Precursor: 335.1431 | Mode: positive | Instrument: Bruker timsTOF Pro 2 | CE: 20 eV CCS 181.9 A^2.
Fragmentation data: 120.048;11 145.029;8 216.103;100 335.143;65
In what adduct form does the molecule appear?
[M+H]+
Molecule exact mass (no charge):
334.1351
Which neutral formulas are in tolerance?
C12H17F3N6O2 (-2.0 ppm), C17H22N2O3S (+2.1 ppm), C14H18N6O4 (-9.4 ppm); 63 CHNOPSFCl formulas within 10 ppm
Neutral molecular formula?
C17H22N2O3S
Structure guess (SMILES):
CC(C)(CNC(=O)c1cc2ccccc2o1)N1CCS(=O)CC1
